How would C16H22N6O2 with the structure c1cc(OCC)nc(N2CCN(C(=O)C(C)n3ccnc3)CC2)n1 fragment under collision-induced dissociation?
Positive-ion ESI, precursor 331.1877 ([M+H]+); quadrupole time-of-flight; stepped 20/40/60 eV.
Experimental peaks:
ion 136.051: 22 C6H6N3O+; ion 138.067: 31 C6H8N3O+; ion 164.082: 38 C8H10N3O+; ion 179.093: 19 C8H11N4O+; ion 207.124: 27 C10H15N4O+; ion 235.155: 16 C12H19N4O+; ion 263.151: 22 C13H19N4O2+; ion 331.188: 100 C16H23N6O2+
Ion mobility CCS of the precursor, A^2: 184.7
